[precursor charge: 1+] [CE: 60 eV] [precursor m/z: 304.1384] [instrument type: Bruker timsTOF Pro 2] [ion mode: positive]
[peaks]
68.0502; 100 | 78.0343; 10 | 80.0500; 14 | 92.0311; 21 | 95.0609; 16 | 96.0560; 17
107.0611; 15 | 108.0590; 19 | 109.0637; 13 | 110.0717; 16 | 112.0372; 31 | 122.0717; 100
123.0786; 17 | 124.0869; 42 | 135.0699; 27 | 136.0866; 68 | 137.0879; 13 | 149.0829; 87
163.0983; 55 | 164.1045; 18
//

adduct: [M+H]+
formula: C12H16F3N5O
smiles: O=C(CN1CCn2c(nnc2C2CC2)C1)NCC(F)(F)F
name: 2-{3-cyclopropyl-5H,6H,7H,8H-[1,2,4]triazolo[4,3-a]pyrazin-7-yl}-N-(2,2,2-trifluoroethyl)acetamide
